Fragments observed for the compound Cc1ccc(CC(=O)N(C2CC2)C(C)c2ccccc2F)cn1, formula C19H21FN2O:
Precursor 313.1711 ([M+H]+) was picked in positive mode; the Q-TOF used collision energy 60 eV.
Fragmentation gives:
#Product m/z	Relative intensity
77.0388	9.3
79.0544	9.1
80.0498	2.0
92.0497	14.9
103.0544	5.1
106.0655	52.3
107.0733	100.0
120.0811	2.9
134.0604	34.0
